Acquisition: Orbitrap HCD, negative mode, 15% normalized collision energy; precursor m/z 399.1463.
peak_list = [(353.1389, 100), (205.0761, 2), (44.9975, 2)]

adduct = [M+HCOO]-
neutral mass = 354.1481
candidate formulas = C22H18N4O (+0.1 ppm), C11H23FN6O4S (-1.3 ppm), C15H24F2O7 (-2.6 ppm), C19H19FN4O2 (-3.1 ppm), C12H24FN4O5P (+3.6 ppm); 33 CHNOPSFCl formulas within 5 ppm
formula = C22H18N4O
precursor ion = C23H19N4O3-
smiles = O=C(NCCc1ccncc1)c1cc(-c2ccccn2)nc2ccccc12
